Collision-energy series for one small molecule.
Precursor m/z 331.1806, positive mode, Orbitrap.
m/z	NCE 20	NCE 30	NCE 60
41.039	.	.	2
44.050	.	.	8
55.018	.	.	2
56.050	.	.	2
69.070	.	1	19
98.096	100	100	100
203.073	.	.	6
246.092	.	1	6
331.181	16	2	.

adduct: [M+H]+
fragments: 98.096 C6H12N+, 69.070 C5H9+
formula: C22H22N2O
smiles: CC1CCCN1CCc1cc2cc(-c3ccc(C#N)cc3)ccc2o1
